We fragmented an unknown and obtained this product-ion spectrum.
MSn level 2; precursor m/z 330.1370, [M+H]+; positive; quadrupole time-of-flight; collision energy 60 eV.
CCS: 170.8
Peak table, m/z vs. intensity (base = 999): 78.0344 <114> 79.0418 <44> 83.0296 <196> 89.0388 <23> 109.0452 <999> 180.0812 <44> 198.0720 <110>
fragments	109.0452 C7H6F+
diagnostic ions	109.0452 = fluorobenzyl
formula	C16H16FN5O2
groups	alcohol; benzene ring; pyridine; aryl fluoride
smiles	OC(COCc1ccccc1F)Cn1nnnc1-c1ccccn1
